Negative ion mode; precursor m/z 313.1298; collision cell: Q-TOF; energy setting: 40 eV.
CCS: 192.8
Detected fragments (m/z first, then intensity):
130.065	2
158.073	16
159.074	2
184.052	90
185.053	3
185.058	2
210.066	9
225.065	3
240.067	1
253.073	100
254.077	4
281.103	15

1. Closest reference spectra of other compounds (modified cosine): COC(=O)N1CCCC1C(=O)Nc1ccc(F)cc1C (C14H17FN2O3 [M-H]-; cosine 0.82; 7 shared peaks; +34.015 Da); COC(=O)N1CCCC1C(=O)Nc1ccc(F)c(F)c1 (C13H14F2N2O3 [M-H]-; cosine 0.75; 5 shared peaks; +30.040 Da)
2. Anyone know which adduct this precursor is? [M-H]-
3. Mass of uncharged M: 314.1379
4. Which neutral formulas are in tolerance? C12H22F3N2O2P (-0.1 ppm), C10H19N8O2P (+0.7 ppm), C16H18N4O3 (-2.6 ppm), C12H14N10O (+6.0 ppm); 41 CHNOPSFCl formulas within 10 ppm
5. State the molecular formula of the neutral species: C16H18N4O3
6. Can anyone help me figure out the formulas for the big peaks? 253.073 C13H9N4O2-; 184.052 C10H6N3O-; 158.073 C9H8N3-
7. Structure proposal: COC(=O)N1CCCC1C(=O)Nc1ccc(-c2cc[nH]n2)cc1
8. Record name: methyl 2-{[4-(1H-pyrazol-3-yl)phenyl]carbamoyl}pyrrolidine-1-carboxylate
